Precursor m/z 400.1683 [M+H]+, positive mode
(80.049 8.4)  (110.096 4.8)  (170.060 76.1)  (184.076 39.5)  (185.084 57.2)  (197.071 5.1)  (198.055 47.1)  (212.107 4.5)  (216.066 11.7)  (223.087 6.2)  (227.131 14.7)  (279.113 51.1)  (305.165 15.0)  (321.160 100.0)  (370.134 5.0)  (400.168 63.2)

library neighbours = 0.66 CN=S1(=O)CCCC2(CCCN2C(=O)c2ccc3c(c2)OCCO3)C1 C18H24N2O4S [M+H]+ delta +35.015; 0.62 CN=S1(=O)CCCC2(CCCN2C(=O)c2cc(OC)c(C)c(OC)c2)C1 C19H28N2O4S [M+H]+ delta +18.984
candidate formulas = C21H25N3O3S (-1.6 ppm), C16H25F4N3O2S (+1.7 ppm), C12H25N5O10 (+2.2 ppm), C12H25F4N3O7 (-4.6 ppm); 56 CHNOPSFCl formulas within 5 ppm
formula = C21H25N3O3S
precursor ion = C21H26N3O3S+
smiles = CN=S1(=O)CCCC2(CCCN2C(=O)c2cccc(Oc3ccccn3)c2)C1
name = 7-(methylimino)-1-[3-(pyridin-2-yloxy)benzoyl]-7lambda6-thia-1-azaspiro[4.5]decan-7-one
instrument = Orbitrap ID-X
collision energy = merged NCE 20/30/60
